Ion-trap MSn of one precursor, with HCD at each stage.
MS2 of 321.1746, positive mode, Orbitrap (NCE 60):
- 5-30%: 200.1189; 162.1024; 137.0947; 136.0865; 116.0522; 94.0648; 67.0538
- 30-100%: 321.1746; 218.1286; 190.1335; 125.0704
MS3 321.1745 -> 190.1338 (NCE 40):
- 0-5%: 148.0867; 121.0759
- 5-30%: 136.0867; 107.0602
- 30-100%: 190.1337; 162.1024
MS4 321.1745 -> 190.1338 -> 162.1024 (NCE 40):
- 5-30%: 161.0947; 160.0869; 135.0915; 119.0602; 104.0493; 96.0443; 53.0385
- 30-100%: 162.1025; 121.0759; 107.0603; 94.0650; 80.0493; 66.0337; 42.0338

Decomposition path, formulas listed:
C16H25N4OS+ -(C5H9NOS)-> C11H16N3+ -(C2H4)-> C9H12N3+
ADDUCT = [M+H]+
FORMULA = C16H24N4OS
SMILES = Cc1cc(N2CCCC(C(=O)N3CCSCC3)C2)nc(C)n1
